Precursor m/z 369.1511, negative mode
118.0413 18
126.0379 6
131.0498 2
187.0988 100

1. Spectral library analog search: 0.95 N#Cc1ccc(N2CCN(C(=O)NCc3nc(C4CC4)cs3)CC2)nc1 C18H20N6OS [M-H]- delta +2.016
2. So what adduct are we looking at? [M-H]-
3. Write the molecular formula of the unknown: C18H22N6OS
4. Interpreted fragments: 187.0988 C10H11N4-, 126.0379 C6H8NS-, 118.0413 C6H4N3-
5. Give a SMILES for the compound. CC(C)c1csc(CNC(=O)N2CCN(c3ccc(C#N)cn3)CC2)n1
6. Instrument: Bruker timsTOF Pro 2
7. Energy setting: stepped 20/40/60 eV
8. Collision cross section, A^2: 201.6
